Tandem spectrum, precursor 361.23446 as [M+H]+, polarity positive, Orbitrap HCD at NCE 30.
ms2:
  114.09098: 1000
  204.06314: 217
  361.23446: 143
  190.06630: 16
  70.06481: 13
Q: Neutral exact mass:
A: 360.2274
Q: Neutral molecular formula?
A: C18H28N6O2
Q: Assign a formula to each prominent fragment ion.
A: 114.09098 C6H12NO+
Q: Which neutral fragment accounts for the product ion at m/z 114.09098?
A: C12H17N5O
Q: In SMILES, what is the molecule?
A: Cn1cc(C(=O)Nc2cnn(CCN3CCOCC3)c2)c(C(C)(C)C)n1
